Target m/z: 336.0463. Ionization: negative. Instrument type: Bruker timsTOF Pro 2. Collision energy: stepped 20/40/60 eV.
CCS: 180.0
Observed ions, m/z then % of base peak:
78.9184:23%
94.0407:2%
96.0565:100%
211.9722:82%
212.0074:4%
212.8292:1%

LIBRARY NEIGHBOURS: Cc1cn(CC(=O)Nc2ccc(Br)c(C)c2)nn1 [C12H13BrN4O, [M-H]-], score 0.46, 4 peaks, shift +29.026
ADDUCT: [M-H]-
FORMULA: C13H16BrN5O
FRAGMENTS: 212.0074 C9H11BrN-; 211.9722 C8H7BrNO-; 96.0565 C4H6N3-; 78.9184 Br-
GROUPS: amide; tertiary amine; benzene ring; aryl bromide
SMILES: c1nc(CN(C)C(C(N)=O)c2cccc(Br)c2)n(C)n1
